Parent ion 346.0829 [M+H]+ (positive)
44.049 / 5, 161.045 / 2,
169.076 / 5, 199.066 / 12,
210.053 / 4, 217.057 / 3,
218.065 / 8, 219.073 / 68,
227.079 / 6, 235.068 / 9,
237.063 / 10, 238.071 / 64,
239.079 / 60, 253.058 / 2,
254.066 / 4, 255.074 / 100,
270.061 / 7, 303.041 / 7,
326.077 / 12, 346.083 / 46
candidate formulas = C14H14F3N3O2S (-0.8 ppm), C17H13F2N3OS (+2.6 ppm), C10H16N7O3PS (-4.8 ppm); 49 CHNOPSFCl formulas within 5 ppm
formula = C14H14F3N3O2S
fragments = 326.077 C14H14F2N3O2S+; 239.079 C12H10F3N2+; 219.073 C12H9F2N2+
smiles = CN(C)S(=O)(=O)c1ccc(Nc2cccc(C(F)(F)F)c2)nc1
instrument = Orbitrap ID-X
collision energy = 45% (normalized)
